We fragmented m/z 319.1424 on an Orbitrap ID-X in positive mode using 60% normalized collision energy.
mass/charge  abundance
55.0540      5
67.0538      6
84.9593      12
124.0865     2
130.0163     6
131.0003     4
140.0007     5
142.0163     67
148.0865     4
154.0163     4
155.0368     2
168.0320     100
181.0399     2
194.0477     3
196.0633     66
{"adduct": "[M+H]+", "formula": "C15H19ClN6", "smiles": "Cc1cnc(N(C)C2CCCN(c3ncc(Cl)cn3)C2)nc1"}
